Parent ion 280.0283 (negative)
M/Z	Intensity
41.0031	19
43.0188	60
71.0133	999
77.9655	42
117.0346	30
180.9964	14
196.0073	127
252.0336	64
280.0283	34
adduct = [M-H]-
neutral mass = 281.0358
formula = C12H11NO5S
rdbe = 8
smiles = O=C(O)C1CCN1S(=O)(=O)c1cc2ccccc2o1
instrument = Orbitrap ID-X, MSn scans merged into one pseudo-MS2
collision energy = NCE 15/20/40/60 merged
